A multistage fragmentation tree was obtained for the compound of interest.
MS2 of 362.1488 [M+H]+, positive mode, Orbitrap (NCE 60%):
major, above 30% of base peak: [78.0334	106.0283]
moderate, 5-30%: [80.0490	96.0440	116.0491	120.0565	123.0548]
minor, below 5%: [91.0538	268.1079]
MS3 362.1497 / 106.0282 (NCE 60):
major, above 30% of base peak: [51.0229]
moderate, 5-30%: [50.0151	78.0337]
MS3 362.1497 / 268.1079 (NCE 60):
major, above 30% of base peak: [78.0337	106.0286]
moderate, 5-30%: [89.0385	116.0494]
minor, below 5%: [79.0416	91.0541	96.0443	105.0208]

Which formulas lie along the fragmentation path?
C21H20N3O3+, minus C15H16N2O2 gives C6H4NO+
C21H20N3O3+, minus C6H6O gives C15H14N3O2+
formula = C21H19N3O3
smiles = COc1ccc(C=NNC(=O)c2cccnc2)cc1COc1ccccc1
